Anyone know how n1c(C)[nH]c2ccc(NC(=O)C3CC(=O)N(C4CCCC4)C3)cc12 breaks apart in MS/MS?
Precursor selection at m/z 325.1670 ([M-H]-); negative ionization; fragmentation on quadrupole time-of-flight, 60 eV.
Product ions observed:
131.0489 40
131.0603 7 C8H7N2-
145.0647 100
146.0730 48 C8H8N3-
156.0556 5 C9H6N3-
156.0609 4
158.0718 6 C9H8N3-
172.0519 38 C9H6N3O-
198.0685 7 C11H8N3O-
200.0833 8 C11H10N3O-
